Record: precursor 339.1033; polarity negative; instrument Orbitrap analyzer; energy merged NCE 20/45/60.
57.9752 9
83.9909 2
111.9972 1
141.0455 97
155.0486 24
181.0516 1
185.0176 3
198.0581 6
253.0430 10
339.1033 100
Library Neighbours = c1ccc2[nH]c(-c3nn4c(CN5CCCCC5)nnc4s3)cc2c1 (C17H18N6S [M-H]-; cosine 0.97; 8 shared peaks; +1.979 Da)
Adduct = [M-H]-
Formula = C16H16N6OS
Smiles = c1ccc2[nH]cc(-c3nn4c(CN5CCOCC5)nnc4s3)c2c1
